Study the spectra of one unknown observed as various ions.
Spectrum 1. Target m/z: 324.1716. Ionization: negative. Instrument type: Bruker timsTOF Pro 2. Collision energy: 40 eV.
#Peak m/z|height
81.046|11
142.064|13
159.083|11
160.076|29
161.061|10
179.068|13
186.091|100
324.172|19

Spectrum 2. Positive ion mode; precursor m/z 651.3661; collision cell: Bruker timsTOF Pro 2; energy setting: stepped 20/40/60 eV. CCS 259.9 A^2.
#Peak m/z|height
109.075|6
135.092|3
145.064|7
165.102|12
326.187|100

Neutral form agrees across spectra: 325.1789 from 324.1716 as [M-H]-; 325.1794 from 651.3661 as [2M+H]+.
formula	C19H23N3O2
fragments	from the [M-H]- precursor, 186.091 C12H12NO-, 179.068 C8H9N3O2-, 161.061 C10H9O2-, 160.076 C10H10NO-, 81.046 C4H5N2-
smiles	Cn1cncc1C1CC(NC(=O)c2ccc3c(c2)CCC3)CCO1
